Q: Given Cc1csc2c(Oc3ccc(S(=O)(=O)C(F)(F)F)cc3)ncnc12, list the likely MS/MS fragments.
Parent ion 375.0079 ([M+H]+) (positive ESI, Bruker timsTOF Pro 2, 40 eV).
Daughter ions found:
**>30%** 242.0516 [C13H10N2OS+]
**5-30%** 244.0487
**<5%** 140.0170, 375.0080 [C14H10F3N2O3S2+]
CCS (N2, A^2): 183.3
